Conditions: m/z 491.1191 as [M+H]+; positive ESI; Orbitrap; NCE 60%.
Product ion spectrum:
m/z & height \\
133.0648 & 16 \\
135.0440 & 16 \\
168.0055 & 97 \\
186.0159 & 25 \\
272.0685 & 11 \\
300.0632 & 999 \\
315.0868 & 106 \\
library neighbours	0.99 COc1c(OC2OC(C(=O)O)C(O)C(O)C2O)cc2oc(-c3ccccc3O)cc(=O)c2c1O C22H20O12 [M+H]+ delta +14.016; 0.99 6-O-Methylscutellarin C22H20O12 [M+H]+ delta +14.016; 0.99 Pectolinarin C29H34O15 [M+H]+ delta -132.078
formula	C23H22O12
fragments	315.0868 C17H15O6+; 300.0632 C16H12O6+
neutral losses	C6H8O6 (an anhydro-hexuronic acid) to 315.0868
class	Flavonoids / Flavonoid glycosides
np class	Shikimates and Phenylpropanoids / Flavonoids / Flavones
groups	carboxylic acid, phenol, alcohol, methoxy, glycoside, benzene ring
smiles	COc1ccc(-c2cc(=O)c3c(O)c(OC)c(OC4OC(C(=O)O)C(O)C(O)C4O)cc3o2)cc1
name	Comanthoside B
